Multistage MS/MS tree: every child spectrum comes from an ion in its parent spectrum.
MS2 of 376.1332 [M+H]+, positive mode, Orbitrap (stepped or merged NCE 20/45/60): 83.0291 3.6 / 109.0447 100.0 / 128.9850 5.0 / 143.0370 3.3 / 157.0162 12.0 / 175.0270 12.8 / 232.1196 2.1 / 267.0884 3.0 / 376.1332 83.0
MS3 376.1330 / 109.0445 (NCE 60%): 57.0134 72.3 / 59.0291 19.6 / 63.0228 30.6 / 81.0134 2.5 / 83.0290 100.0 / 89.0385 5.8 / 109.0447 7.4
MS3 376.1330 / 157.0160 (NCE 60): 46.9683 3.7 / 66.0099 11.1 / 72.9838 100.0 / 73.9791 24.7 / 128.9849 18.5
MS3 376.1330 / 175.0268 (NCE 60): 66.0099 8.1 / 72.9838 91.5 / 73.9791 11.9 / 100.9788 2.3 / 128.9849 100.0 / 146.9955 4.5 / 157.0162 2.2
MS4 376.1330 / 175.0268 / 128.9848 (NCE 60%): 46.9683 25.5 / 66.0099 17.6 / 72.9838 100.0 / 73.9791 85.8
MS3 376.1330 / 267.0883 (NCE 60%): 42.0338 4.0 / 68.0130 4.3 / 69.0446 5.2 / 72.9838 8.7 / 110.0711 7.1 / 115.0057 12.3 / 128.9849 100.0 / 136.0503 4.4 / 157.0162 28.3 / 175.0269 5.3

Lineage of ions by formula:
C18H20ClFN5O+, minus C11H14ClN5O gives C7H6F+
C18H20ClFN5O+, minus C12H14FN3 gives C6H6ClN2O+
C18H20ClFN5O+, minus C7H6F gives C11H14ClN5O+
Formula	C18H19ClFN5O
Smiles	CCn1cc(Cl)c(C(=O)Nc2c(C)nn(Cc3cccc(F)c3)c2C)n1
